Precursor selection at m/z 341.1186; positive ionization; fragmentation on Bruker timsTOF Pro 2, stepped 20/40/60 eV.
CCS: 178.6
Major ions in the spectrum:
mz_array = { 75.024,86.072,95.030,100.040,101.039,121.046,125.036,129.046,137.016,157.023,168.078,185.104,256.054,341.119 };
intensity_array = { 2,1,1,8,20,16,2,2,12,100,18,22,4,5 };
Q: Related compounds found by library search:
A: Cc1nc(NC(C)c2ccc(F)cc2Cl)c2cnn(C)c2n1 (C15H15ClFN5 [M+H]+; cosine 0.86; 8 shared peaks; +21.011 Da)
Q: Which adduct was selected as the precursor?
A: [M+H]+
Q: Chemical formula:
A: C15H18ClFN4O2
Q: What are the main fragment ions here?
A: 185.104 C7H13N4O2+; 157.023 C8H7ClF+; 121.046 C8H6F+
Q: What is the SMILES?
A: CC(NC(=O)CCc1nc(N(C)C)no1)c1ccc(F)cc1Cl
Q: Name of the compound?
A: N-[(1R)-1-(2-chloro-4-fluorophenyl)ethyl]-3-[3-(dimethylamino)-1,2,4-oxadiazol-5-yl]propanamide
